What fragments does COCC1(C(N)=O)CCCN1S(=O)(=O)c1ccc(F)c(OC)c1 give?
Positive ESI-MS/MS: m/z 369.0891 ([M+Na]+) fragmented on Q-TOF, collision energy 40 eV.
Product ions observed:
65.0418 4
78.0332 7 C5H4N+
79.0231 5
105.0350 7
110.0604 11 C6H8NO+
121.0487 5
130.0524 11
132.0572 4
134.0715 4
135.0530 100 C5H8N2NaO+
136.0726 23 C6H11NNaO+
150.0323 5
179.0805 7
191.0118 5 C5H7N2O4S+
192.1091 11
203.0866 4
218.0241 4
265.0253 5 C9H10N2NaO4S+
287.1097 5
369.0891 12 C14H19FN2NaO5S+
